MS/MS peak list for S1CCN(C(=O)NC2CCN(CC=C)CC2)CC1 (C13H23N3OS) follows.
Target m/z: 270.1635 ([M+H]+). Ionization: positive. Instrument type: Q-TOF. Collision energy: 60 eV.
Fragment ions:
peak_mz;RA;annotation
70.030;91;C3H4NO+
76.022;37;C2H6NS+
80.050;47;C5H6N+
82.066;100;C5H8N+
84.081;46;C5H10N+
87.027;39;C4H7S+
94.066;29;C6H8N+
96.081;41;C6H10N+
102.001;30;C3H4NOS+
124.112;76;C8H14N+
125.071;80;C6H9N2O+
130.033;52;C5H8NOS+
